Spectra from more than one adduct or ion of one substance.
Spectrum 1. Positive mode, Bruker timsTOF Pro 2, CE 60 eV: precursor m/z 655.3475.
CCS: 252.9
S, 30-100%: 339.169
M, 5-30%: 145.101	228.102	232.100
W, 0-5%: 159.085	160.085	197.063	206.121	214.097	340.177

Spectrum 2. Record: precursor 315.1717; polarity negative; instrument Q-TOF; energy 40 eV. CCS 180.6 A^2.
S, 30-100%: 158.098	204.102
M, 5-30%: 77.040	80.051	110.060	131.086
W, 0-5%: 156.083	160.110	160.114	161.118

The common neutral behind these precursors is 316.1791 from 655.3475 as [2M+Na]+, 316.1790 from 315.1717 as [M-H]-.
Question: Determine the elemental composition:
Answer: C18H24N2O3
Question: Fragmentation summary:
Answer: from the [M-H]- precursor, 204.102 C12H14NO2-, 158.098 C11H12N-, 131.086 C10H11-, 80.051 C5H6N-, 77.040 C6H5-
Question: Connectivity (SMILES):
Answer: CC1CC1CNC(=O)N1CCC(c2ccccc2C(=O)O)CC1
Question: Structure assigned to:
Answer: 2-(1-{[(2-methylcyclopropyl)methyl]carbamoyl}piperidin-4-yl)benzoic acid
